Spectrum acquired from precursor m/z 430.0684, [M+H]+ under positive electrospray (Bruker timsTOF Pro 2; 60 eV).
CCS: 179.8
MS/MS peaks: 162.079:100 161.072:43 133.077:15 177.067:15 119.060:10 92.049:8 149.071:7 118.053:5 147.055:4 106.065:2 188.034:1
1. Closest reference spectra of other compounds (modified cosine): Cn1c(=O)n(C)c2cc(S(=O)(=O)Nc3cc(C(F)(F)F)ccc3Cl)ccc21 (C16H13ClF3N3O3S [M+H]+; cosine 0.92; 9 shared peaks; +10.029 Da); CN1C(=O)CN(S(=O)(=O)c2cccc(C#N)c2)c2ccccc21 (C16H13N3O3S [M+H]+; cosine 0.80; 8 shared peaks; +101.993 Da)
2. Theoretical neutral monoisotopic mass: 429.0606
3. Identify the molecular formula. C17H14F3N3O5S
4. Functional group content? carboxylic acid; aniline nitrogen; sulfonamide; benzene ring; imidazole; trifluoromethyl
5. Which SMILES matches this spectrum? Cn1c(=O)n(C)c2cc(S(=O)(=O)Nc3ccc(C(=O)O)c(C(F)(F)F)c3)ccc21
6. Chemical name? 4-(1,3-dimethyl-2-oxo-2,3-dihydro-1H-1,3-benzodiazole-5-sulfonamido)-2-(trifluoromethyl)benzoic acid
